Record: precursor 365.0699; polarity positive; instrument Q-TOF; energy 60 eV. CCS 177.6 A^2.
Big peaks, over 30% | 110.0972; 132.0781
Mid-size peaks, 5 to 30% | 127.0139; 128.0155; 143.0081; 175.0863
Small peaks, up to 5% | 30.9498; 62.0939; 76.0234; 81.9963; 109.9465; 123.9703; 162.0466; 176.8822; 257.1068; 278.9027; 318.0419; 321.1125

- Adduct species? [M+Na]+
- Molecular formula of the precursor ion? C15H19ClN2NaO3S+
- Main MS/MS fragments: 132.0781 C7H11NNa+; 123.9703 C2HN2NaOS+; 110.0972 C7H12N+
- The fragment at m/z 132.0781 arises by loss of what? C8H8ClNO3S
- What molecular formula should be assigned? C15H19ClN2O3S
- Write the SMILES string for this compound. Cc1cccc(Cl)c1S(=O)(=O)N1CC2CCCC2C1C(N)=O
